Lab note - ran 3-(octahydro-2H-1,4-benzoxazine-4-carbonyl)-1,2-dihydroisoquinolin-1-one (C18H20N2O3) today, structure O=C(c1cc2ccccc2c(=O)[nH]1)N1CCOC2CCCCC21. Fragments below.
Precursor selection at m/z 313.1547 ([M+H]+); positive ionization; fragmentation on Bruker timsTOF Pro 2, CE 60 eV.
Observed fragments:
strong (>30%): 89.0388 144.0450 [C9H6NO+]
medium (5-30%): 117.0338 153.0449 [C10H5N2+] 171.0560 [C10H7N2O+]
Collision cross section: 172.3
